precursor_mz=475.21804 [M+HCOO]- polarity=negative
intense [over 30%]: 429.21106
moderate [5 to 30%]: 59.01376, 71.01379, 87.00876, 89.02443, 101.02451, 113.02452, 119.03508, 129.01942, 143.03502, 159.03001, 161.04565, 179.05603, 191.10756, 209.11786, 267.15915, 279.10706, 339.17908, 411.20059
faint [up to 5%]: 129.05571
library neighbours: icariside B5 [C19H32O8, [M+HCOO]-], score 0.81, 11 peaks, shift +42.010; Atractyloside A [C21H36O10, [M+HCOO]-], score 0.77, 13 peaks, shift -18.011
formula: C21H34O9
fragments: 429.21106 C21H33O9-, 267.15915 C15H23O4-, 209.11786 C12H17O3-, 179.05603 C6H11O6-, 161.04565 C6H9O5-, 119.03508 C4H7O4-, 89.02443 C3H5O3-, 87.00876 C3H3O3-
np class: Terpenoids > Sesquiterpenoids > Guaiane sesquiterpenoids
groups: ketone, alcohol, glycoside
smiles: OCC1OC(OC2CC(C)C3CC(=O)C(C)=C3CC2(O)C(C)(C)O)C(O)C(O)C1O
reported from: Gardenia jasminoides
instrument: Orbitrap ID-X
collision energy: NCE 20%
